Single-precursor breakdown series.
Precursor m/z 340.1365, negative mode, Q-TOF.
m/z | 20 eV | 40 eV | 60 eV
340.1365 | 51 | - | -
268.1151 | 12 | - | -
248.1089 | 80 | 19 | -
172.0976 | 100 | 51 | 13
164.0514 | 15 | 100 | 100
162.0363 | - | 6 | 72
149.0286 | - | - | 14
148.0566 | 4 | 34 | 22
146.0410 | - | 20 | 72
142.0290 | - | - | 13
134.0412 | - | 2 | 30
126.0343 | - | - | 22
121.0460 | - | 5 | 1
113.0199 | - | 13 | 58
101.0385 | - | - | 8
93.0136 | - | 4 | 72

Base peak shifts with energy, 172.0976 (C8H14NO3-) first, then 164.0514 (C9H7FNO-) at the top of the ramp.
Adduct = [M-H]-
Formula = C17H21F2NO4
Smiles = O=C(O)CCN(CC1CCCO1)C(=O)CCc1cc(F)ccc1F
Name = 3-[3-(2,5-difluorophenyl)-N-[(oxolan-2-yl)methyl]propanamido]propanoic acid
